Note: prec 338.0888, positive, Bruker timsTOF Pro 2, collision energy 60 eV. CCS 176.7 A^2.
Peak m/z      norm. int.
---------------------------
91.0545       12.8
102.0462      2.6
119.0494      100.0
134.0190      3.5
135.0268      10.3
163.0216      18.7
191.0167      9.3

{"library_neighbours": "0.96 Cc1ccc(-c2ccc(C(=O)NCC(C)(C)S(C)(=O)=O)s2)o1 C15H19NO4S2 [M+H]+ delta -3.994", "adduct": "[M+H]+", "formula": "C16H19NO3S2", "groups": "amide, furan, thiophene", "smiles": "Cc1ccc(-c2ccc(C(=O)N3CCS(=O)C(C)(C)C3)s2)o1"}
